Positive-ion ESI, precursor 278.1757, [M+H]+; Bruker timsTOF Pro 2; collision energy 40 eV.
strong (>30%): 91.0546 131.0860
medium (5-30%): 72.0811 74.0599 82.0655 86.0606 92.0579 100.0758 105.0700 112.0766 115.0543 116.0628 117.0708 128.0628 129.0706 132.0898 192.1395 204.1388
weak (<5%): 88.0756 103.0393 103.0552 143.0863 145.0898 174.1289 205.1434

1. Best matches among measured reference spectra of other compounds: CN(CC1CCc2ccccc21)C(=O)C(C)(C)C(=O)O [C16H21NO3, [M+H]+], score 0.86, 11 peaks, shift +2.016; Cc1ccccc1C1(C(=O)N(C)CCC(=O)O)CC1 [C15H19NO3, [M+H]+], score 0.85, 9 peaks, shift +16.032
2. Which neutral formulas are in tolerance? C16H23NO3 (+2.3 ppm), C11H24ClN5O (+5.4 ppm), C10H24N5O2P (+6.0 ppm); 9 CHNOPSFCl formulas within 10 ppm
3. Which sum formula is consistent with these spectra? C16H23NO3
4. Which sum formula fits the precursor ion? C16H24NO3+
5. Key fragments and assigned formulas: 131.0860 C10H11+, 129.0706 C10H9+, 91.0546 C7H7+
6. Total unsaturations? 6
7. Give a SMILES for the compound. CCOCC(=O)N1CCOC(CCc2ccccc2)C1
